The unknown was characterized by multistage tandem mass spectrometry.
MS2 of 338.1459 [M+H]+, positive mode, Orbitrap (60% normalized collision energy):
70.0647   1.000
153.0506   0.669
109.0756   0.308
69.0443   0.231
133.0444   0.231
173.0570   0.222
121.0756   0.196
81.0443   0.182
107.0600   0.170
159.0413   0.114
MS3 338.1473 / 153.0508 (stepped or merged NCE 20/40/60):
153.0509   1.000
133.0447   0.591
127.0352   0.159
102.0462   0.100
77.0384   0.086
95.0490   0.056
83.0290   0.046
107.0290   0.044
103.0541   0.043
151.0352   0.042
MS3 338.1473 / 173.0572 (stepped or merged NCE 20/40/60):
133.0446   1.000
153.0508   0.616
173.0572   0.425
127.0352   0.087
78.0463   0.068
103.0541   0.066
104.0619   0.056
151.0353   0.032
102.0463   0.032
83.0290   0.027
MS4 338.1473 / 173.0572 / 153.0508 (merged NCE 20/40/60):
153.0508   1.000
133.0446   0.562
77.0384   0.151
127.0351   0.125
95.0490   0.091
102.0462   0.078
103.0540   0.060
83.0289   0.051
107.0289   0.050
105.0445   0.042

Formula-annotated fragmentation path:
C17H19F3N3O+, minus C8H12FN3O gives C9H7F2+
C17H19F3N3O+, minus C8H11N3O gives C9H8F3+, minus FH gives C9H7F2+
Provide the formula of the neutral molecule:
C17H18F3N3O
Structural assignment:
O=C(CCc1ccc(C(F)(F)F)cc1)N1CC(Cn2ccnc2)C1
